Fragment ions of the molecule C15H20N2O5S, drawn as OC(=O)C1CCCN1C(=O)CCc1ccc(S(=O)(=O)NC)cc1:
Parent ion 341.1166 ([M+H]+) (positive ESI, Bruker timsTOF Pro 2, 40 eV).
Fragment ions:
strong (>30%): 134.097 [C9H12N+] 133.065 [C9H9O+] 120.081 [C8H10N+] 116.071 [C5H10NO2+] 70.066 [C4H8N+]
medium (5-30%): 198.060 [C9H12NO2S+] 167.017 [C8H7O2S+] 103.055 [C8H7+]
CCS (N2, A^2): 166.1
